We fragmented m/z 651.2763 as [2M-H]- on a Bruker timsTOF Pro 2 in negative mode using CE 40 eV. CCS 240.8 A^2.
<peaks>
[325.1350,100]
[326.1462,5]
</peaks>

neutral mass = 326.1413
formula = C14H22N4O3S
smiles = CN1C(=O)CCC(CNS(=O)(=O)C2CC2)C1c1cnn(C)c1
